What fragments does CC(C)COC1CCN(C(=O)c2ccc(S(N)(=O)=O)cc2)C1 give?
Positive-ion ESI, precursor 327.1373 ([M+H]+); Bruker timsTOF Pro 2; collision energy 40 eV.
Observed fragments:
below 5%: 75.0239 [C6H3+]; 93.0341; 253.0643 [C11H13N2O3S+]
5-30%: 120.0447 [C7H6NO+]; 121.0288; 138.9854 [C6H3O2S+]; 156.0116 [C6H6NO2S+]
above 30% of base peak: 184.0067 [C7H6NO3S+]
CCS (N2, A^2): 184.9
